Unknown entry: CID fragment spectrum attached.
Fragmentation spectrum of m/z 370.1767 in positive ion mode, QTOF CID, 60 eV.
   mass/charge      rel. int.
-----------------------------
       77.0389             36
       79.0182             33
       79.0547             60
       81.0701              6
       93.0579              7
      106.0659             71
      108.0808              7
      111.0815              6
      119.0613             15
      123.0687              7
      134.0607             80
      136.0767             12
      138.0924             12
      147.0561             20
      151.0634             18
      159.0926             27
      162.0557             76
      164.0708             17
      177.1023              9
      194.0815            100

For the [M+H]+ case the neutral comes to 370.1767 - 1.0073 = 369.1694 Da.
A 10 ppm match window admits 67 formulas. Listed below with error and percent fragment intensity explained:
C13H23N9O2S -0.3 ppm, 100%
C20H23N3O4 +1.5 ppm, 100%
C17H24FN3O5 -1.6 ppm, 100%
C15H24ClN7O2 +3.9 ppm, 100%
C14H24N7O3P +4.3 ppm, 100%
Candidate C20H23N3O4 preferred (+1.5 ppm, RDBE 11); candidates such as C13H23N9O2S achieve the same coverage only with more heteroatom kinds.
So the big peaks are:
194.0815 C10H12NO3+, loss of C10H12N2O
162.0557 C9H8NO2+, loss of C11H16N2O2
134.0607 C8H8NO+, loss of C12H16N2O3
106.0659 C7H8N+, loss of C13H16N2O4
79.0547 C6H7+, loss of C14H17N3O4
Explained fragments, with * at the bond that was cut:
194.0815 *C(=O)c1[nH]c(CC)c(C(=O)OC)c1C
162.0557 *C(=O)c1[nH]c(CC)c(C(*)=O)c1C
106.0659 *c1[nH]c(CC)c(*)c1C
79.0547 *c1ccccc1*
Hence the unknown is CCc1[nH]c(C(=O)Nc2ccccc2N2CCCC2=O)c(C)c1C(=O)OC, corresponding to C20H23N3O4.
